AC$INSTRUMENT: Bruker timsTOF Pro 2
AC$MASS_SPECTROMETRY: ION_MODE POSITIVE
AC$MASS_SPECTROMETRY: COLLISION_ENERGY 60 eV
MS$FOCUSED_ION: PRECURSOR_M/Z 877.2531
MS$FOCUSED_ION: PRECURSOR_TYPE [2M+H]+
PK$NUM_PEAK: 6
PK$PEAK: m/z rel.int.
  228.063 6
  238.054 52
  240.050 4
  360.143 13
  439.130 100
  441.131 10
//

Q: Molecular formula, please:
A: C21H21F3N2O3S
Q: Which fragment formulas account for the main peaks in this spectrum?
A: 228.063 C11H9F3NO+
Q: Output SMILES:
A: FC(F)(F)c1ccc2c(c1)CCCN2C(=O)c1ccc2c(c1)CCCN2S(C)(=O)=O
Q: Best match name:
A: 1-methanesulfonyl-6-[6-(trifluoromethyl)-1,2,3,4-tetrahydroquinoline-1-carbonyl]-1,2,3,4-tetrahydroquinoline
